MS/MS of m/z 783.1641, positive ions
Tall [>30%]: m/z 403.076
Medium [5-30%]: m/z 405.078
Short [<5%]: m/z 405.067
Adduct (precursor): [2M+Na]+. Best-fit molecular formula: C17H20N2O4S2. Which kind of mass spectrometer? Bruker timsTOF Pro 2. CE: 20 eV. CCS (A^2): 274.1.
